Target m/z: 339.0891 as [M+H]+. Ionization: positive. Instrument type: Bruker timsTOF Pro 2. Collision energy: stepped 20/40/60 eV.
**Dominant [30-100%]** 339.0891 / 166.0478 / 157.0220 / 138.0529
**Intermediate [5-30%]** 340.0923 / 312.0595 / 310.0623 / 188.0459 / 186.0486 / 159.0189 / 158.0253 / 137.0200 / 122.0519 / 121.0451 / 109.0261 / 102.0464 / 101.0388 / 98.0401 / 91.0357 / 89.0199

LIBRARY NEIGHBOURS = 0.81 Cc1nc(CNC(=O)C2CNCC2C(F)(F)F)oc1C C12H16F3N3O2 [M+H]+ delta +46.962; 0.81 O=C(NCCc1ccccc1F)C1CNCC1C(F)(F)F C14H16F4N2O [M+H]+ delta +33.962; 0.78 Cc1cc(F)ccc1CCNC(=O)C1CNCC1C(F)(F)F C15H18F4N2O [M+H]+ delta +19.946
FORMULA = C14H15ClF4N2O
FRAGMENTS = 166.0478 C6H7F3NO+; 157.0220 C8H7ClF+; 138.0529 C5H7F3N+; 101.0388 C8H5+; 98.0401 C5H5FN+
SMILES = N1CC(C(=O)NCCc2ccc(F)cc2Cl)C(C(F)(F)F)C1
